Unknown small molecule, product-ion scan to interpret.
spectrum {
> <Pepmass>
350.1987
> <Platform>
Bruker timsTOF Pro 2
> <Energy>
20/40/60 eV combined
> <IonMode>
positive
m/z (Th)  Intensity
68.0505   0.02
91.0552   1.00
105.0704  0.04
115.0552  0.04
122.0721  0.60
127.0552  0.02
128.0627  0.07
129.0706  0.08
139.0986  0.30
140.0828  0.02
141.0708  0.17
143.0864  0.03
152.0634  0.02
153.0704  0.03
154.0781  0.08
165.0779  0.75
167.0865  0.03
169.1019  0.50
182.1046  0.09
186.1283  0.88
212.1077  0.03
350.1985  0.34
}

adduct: [M+H]+
formula: C20H23N5O
smiles: O=C(NCc1nc(C2CC2)n[nH]1)N1C2C=C(c3ccccc3)CC1CC2
